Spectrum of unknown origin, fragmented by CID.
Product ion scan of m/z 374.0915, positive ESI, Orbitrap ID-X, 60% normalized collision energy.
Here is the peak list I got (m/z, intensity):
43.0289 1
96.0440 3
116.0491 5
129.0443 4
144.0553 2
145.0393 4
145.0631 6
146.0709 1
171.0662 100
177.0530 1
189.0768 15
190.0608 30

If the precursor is [M+H]+, then M = 374.0915 - 1.0073 = 373.0842 Da.
69 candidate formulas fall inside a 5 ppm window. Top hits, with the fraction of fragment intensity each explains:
C16H15N5O4S -0.7 ppm, 100%
C19H11F4N3O +1.1 ppm, 100%
C14H9F2N9O2 -1.3 ppm, 100%
C16H12F5N3O2 -2.0 ppm, 100%
C13H13F2N5O6 +2.2 ppm, 100%
Same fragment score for C16H15N5O4S and C19H11F4N3O; reported formula C16H15N5O4S (error -0.7 ppm, RDBE 12).
Fragment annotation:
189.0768 C9H9N4O+, loss of C7H7NO3S
171.0662 C9H7N4+, loss of C7H9NO4S
145.0631 C8H7N3+, loss of C8H9N2O4S
96.0440 C5H6NO+, loss of C11H10N4O3S
Best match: CCOc1ncccc1S(=O)(=O)NC(=O)c1ccc(-n2cnnc2)cc1 [C16H15N5O4S]
